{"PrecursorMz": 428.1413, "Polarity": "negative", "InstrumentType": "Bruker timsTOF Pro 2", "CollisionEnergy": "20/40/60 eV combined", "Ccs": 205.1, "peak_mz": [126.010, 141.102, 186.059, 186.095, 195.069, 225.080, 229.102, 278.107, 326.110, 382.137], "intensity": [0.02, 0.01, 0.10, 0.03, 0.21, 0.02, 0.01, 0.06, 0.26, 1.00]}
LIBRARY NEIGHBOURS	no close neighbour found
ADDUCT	[M+HCOO]-
FORMULA	C18H26ClN3O2S
PRECURSOR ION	C19H27ClN3O4S-
NEUTRAL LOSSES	CH2O2 (formic acid from the adduct) to 382.137
SMILES	CCC(=O)NC(CCSC)C(=O)N1CCN(c2cccc(Cl)c2)CC1
